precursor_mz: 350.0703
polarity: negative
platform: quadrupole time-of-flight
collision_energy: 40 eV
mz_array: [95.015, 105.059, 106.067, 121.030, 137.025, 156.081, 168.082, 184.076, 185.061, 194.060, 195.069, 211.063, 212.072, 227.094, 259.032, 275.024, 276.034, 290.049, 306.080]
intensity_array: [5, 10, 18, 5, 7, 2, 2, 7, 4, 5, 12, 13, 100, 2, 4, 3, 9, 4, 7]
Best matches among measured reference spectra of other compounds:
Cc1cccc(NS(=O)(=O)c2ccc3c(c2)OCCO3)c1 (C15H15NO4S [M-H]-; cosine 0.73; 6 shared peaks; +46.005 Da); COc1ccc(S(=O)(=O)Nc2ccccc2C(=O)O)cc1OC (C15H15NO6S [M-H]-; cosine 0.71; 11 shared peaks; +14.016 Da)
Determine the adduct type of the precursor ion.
[M-H]-
Enter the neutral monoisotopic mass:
351.0777
Possible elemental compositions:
C16H17NO6S (-0.2 ppm), C8H19ClFN5O5S (-1.1 ppm), C17H15F2NO3S (+10.0 ppm); 105 CHNOPSFCl formulas within 10 ppm
Give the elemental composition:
C16H17NO6S
Which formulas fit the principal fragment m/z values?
276.034 C13H10NO4S-, 106.067 C7H8N-, 105.059 C7H7N-
Seeing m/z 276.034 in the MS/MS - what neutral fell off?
C3H6O2
Structure, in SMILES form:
COc1ccc(OC)c(S(=O)(=O)Nc2ccc(C)cc2C(=O)O)c1
